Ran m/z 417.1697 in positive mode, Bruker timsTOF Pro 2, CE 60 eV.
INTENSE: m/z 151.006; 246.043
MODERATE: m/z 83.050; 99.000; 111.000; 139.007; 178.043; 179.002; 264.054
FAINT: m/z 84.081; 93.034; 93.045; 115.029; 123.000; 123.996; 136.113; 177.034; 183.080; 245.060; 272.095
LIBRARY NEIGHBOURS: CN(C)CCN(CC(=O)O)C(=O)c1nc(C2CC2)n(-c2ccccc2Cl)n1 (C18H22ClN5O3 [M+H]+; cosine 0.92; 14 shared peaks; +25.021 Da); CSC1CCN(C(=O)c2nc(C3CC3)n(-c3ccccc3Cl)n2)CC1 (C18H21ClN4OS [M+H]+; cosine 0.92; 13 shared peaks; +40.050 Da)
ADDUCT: [M+H]+
FORMULA: C21H25ClN4O3
FRAGMENTS: 246.043 C12H9ClN3O+; 111.000 C6H4Cl+; 83.050 C5H7O+
SMILES: CC1(C)CN(C(=O)c2nc(C3CC3)n(-c3ccccc3Cl)n2)CC2(CCOC2)O1
